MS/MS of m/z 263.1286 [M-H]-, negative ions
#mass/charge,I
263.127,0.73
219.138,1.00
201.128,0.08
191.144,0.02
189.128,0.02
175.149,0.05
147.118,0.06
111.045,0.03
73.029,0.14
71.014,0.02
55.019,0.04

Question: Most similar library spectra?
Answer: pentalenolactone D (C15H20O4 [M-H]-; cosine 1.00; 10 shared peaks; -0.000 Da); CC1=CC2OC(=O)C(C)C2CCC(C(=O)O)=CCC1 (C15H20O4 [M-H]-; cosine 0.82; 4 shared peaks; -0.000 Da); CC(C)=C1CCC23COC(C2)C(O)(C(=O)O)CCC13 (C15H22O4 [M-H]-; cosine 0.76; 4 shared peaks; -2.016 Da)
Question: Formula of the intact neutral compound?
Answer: C15H20O4
Question: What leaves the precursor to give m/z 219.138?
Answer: CO2
Question: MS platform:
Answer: Orbitrap ID-X, MSn scans merged into one pseudo-MS2
Question: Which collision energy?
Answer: NCE 20/30/40/60 merged
